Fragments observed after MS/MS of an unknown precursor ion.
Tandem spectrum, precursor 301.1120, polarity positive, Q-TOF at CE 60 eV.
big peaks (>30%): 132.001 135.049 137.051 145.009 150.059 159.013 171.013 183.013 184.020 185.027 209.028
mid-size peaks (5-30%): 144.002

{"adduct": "[M+H]+", "formula": "C14H18ClFN2O2", "smiles": "C(C)CC(=O)Nc1ccc(Cl)c(F)c1N1CCOCC1"}
